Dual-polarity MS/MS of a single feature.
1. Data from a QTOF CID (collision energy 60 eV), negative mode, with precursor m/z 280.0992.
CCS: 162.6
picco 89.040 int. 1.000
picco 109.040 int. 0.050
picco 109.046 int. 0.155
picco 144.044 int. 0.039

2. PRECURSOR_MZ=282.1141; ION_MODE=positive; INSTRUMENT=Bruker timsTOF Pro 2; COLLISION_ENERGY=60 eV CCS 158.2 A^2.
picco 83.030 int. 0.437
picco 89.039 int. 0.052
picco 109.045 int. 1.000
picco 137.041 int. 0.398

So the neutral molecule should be 281.1065 from 280.0992 as [M-H]-, 281.1068 from 282.1141 as [M+H]+.
Question: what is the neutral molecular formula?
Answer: C14H16FNO4
Question: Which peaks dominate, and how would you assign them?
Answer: from the [M-H]- precursor, 144.044 C9H6NO-, 109.046 C7H6F-, 89.040 C7H5-
Question: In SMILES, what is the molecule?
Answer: Cc1ccc(F)c(C(=O)N2CCOC(C)(C(=O)O)C2)c1
